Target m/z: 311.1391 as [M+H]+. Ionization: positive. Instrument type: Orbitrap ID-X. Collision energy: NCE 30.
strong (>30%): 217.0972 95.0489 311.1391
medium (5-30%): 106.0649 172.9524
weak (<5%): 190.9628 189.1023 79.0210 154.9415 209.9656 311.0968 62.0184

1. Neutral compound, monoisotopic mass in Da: 310.1317
2. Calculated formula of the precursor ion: C18H19N2O3+
3. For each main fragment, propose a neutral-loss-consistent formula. 217.0972 C12H13N2O2+; 189.1023 C11H13N2O+; 106.0649 C7H8N+; 95.0489 C6H7O+
4. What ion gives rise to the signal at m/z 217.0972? C12H13N2O2+
5. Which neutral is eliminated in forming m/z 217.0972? C6H6O
6. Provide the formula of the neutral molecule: C18H18N2O3
7. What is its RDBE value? 11
8. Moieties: lactam, carbamate, benzene ring
9. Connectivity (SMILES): O=C(Nc1ccc(N2CCCCC2=O)cc1)Oc1ccccc1
